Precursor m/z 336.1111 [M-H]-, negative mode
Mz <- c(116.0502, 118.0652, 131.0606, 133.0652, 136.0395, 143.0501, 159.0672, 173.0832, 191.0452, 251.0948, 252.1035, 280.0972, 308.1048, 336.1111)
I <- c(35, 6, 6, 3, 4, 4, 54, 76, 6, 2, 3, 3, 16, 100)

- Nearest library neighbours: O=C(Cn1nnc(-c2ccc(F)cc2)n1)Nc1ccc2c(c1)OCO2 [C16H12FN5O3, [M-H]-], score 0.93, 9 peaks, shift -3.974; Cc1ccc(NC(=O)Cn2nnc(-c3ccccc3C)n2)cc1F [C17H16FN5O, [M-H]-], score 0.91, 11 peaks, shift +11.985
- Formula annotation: C17H15N5O3
- Identify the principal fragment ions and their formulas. 173.0832 C9H9N4-; 159.0672 C8H7N4-; 116.0502 C8H6N-
- DBE: 13
- SMILES: Cc1ccccc1-c1nnn(CC(=O)Nc2ccc3c(c2)OCO3)n1
- Which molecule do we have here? N-(1,3-dioxaindan-5-yl)-2-[5-(2-methylphenyl)-2H-1,2,3,4-tetrazol-2-yl]acetamide
- Instrument: Bruker timsTOF Pro 2
- CE: 20 eV
- Collision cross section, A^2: 185.7
